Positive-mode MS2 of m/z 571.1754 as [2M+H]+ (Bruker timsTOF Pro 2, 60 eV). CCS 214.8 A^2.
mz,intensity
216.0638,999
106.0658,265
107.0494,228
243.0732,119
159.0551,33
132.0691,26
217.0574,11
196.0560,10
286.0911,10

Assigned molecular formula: C11H10F3N5O. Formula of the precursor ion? C22H21F6N10O2+. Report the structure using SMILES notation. O=C(CC(F)(F)F)Nc1ccc(Cc2nnn[nH]2)cc1. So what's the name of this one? 3,3,3-trifluoro-N-{4-[(1H-1,2,3,4-tetrazol-5-yl)methyl]phenyl}propanamide.
